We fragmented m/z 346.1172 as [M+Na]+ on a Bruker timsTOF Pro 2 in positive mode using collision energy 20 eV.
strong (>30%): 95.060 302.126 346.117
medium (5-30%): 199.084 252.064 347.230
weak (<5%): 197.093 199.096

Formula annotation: C18H17N3O3
What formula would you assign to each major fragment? 302.126 C17H17N3NaO+, 252.064 C13H11NNaO3+, 95.060 C5H7N2+
Any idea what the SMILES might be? c1(C2CC2)oc(-c2ccccc2)nc1C(=O)OCc1cnn(C)c1
